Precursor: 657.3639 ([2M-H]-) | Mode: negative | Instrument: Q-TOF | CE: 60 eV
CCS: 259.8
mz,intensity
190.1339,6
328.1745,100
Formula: C17H23N5O2
Fragments: 190.1339 C11H16N3-
Smiles: Cc1nc(C(=O)N2CC(c3nc(C(C)C)n[nH]3)C(C3CC3)C2)co1
